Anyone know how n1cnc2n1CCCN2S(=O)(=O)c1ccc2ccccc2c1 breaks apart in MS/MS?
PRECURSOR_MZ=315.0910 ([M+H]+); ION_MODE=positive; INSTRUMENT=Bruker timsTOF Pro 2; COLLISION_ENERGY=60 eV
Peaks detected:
LARGE (> 30 %): 123.0670
MEDIUM (5–30 %): 82.0403 96.0560 97.0636 109.0514 127.0550
SMALL (≤ 5 %): 70.0403 84.0561
Collision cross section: 168.3
